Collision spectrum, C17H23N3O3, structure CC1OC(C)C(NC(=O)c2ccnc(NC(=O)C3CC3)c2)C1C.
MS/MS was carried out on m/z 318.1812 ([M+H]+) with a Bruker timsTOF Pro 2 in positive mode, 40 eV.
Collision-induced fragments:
250.1557 100
189.0671 65
138.0672 46
194.0934 42
121.0407 22
161.0721 17
206.1298 14
176.0836 14
97.0657 11
232.1451 9
188.0827 9
244.1091 8
123.0924 8
300.1714 7
178.1348 7
Collision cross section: 187.6
